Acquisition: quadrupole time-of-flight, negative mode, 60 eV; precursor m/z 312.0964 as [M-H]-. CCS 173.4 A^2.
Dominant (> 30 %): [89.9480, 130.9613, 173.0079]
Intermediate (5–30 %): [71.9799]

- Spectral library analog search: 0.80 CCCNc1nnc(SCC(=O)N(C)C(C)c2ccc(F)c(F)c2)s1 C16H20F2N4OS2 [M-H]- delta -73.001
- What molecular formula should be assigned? C12H19N5OS2
- Ion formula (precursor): C12H18N5OS2-
- Top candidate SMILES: CC(C)Nc1nnc(SCc2nnc(C(C)(C)C)o2)s1
- Record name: 5-{[(5-tert-butyl-1,3,4-oxadiazol-2-yl)methyl]sulfanyl}-N-(propan-2-yl)-1,3,4-thiadiazol-2-amine
